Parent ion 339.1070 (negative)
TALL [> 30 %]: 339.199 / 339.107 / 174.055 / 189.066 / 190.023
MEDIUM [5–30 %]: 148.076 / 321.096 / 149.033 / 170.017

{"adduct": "[M-H]-", "formula": "C15H15F3N4O2", "precursor_ion": "C15H14F3N4O2-", "fragments": "321.096 C15H12F3N4O-, 189.066 C10H9N2O2-, 174.055 C10H8NO2-, 170.017 C6H2F2N3O-, 149.033 C5H4F3N2-, 148.076 C9H10NO-", "groups": "alcohol, urea, benzene ring, pyrazole, trifluoromethyl", "smiles": "FC(F)(F)Cn1cc(NC(=O)NC2c3ccccc3CC2O)cn1", "instrument": "Orbitrap ID-X", "collision_energy": "NCE 20"}
